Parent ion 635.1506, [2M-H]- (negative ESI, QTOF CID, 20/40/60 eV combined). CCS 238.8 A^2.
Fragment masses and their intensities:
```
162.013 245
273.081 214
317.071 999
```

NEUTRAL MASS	318.0787
FORMULA	C14H14N4O3S
PRECURSOR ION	C28H27N8O6S2-
FRAGMENTS	317.071 C14H13N4O3S-, 162.013 C7H4N3S-
RDBE	10
SMILES	C1CC(C(=O)O)CN(C(=O)c2csc(-c3ncccn3)n2)C1
NAME	1-[2-(pyrimidin-2-yl)-1,3-thiazole-4-carbonyl]piperidine-3-carboxylic acid
